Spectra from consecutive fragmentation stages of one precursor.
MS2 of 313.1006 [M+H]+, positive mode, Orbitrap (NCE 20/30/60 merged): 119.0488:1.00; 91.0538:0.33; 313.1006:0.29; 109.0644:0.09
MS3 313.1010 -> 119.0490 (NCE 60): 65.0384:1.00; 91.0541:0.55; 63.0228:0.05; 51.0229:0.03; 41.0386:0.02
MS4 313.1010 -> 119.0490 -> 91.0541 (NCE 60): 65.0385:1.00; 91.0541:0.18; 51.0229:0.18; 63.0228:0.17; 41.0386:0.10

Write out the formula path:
C17H17N2O2S+ -(C9H10N2OS)-> C8H7O+ -(CO)-> C7H7+
1. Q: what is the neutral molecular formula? C17H16N2O2S
2. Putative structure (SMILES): CCOc1ccc2nc(NC(=O)c3ccccc3C)sc2c1
